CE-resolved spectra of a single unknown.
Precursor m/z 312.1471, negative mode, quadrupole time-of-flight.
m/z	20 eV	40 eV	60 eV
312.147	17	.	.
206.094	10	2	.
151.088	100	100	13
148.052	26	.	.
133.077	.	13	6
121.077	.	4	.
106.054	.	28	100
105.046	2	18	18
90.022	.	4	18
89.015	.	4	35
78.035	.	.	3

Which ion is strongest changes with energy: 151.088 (C8H11N2O-) at the low end, 106.054 (C6H6N2-) at the high end.
- Which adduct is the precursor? [M-H]-
- Key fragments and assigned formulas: 151.088 C8H11N2O-; 148.052 C7H6N3O-; 133.077 C8H9N2-; 106.054 C6H6N2-; 105.046 C6H5N2-; 90.022 C5H2N2-; 89.015 C5HN2-
- Which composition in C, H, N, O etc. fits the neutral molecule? C16H19N5O2
- SMILES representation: Cn1c(C#N)ccc1C(=O)NCC1CCCOC1c1cn[nH]c1
- Compound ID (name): 5-cyano-1-methyl-N-{[(2R,3S)-2-(1H-pyrazol-4-yl)oxan-3-yl]methyl}-1H-pyrrole-2-carboxamide
